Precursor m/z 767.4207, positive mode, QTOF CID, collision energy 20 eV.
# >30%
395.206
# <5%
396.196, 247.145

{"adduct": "[2M+Na]+", "formula": "C20H28N4O3", "fragments": "395.206 C20H28N4NaO3+", "smiles": "COc1cccc(CC(=O)N2CCN(Cc3noc(CC(C)C)n3)CC2)c1"}
